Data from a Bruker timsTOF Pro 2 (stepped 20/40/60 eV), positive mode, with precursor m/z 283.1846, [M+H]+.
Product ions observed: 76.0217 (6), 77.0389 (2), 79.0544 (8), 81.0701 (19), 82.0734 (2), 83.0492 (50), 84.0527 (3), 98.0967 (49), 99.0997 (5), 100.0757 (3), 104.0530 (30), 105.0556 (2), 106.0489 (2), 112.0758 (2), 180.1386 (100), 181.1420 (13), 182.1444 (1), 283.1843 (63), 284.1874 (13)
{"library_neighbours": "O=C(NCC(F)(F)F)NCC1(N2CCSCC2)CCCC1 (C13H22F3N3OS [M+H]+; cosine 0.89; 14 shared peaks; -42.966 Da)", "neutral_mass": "282.1766", "formula": "C15H26N2OS", "fragments": "180.1386 C11H18NO+, 98.0967 C6H12N+, 83.0492 C5H7O+", "name": "2-methyl-N-{[1-(thiomorpholin-4-yl)cyclopentyl]methyl}cyclopropane-1-carboxamide", "smiles": "C(=O)(NCC1(N2CCSCC2)CCCC1)C1CC1C"}
